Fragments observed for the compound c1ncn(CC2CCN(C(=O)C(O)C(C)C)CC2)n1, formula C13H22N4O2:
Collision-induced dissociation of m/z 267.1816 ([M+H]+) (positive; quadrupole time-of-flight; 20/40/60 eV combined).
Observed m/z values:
73.0654: 3 (C4H9O+), 79.0549: 5 (C6H7+), 81.0706: 5 (C6H9+), 98.0969: 100 (C6H12N+), 124.0763: 2 (C7H10NO+), 167.1295: 29 (C8H15N4+)
193.1088: 21 (C9H13N4O+), 198.1493: 11 (C11H20NO2+), 221.1762: 3 (C12H21N4+), 249.1714: 2 (C13H21N4O+), 267.1819: 31 (C13H23N4O2+)
Ion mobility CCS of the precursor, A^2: 163.6
